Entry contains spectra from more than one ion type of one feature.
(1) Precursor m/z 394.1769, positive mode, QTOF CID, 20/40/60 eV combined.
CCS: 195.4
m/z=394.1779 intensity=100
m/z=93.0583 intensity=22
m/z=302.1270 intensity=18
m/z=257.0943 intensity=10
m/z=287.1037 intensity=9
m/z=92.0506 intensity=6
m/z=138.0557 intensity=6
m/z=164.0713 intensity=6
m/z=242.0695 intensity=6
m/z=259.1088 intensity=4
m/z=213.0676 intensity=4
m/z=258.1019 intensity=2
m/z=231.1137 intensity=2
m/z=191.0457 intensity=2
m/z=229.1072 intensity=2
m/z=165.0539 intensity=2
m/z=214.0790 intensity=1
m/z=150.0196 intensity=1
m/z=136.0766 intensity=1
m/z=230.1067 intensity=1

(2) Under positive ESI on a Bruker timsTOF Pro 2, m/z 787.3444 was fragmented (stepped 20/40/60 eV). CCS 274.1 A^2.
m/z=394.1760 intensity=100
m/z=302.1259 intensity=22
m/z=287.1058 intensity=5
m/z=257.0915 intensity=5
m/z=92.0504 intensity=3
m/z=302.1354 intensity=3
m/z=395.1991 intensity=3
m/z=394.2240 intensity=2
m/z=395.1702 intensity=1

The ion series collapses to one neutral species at 393.1696 from 394.1769 as [M+H]+, 393.1686 from 787.3444 as [2M+H]+.
1. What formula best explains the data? C22H23N3O4
2. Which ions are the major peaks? from the [2M+H]+ precursor, 394.1760 C22H24N3O4+; 257.0915 C14H13N2O3+; 92.0504 C6H6N+
3. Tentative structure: c12onc(C(=O)Nc3ccc(OC)c(OCc4cccnc4)c3)c1CCCCC2
4. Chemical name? N-{4-methoxy-3-[(pyridin-3-yl)methoxy]phenyl}-4H,5H,6H,7H,8H-cyclohepta[d][1,2]oxazole-3-carboxamide
